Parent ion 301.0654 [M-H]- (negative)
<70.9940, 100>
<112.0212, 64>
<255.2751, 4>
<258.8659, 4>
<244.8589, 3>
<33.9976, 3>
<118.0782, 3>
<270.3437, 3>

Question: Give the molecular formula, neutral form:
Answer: C15H14N2O3S
Question: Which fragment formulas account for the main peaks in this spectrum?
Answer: 112.0212 C5H6NS-
Question: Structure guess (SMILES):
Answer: Cc1nc(CC(=O)N2CC(C(=O)O)c3ccccc32)cs1
Question: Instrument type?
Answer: Bruker timsTOF Pro 2
Question: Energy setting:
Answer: 40 eV
Question: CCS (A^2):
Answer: 194.3
